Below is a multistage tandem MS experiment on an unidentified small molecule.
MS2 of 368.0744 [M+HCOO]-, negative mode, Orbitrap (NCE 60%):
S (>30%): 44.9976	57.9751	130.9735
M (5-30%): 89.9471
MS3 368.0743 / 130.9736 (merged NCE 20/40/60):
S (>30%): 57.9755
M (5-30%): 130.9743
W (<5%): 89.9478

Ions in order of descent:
C15H18N3O4S2-, minus C12H15NO4 gives C3H3N2S2-
Formula: C14H17N3O2S2
Smiles: CCOc1ccc(NC(=O)CCSc2nnc(C)s2)cc1
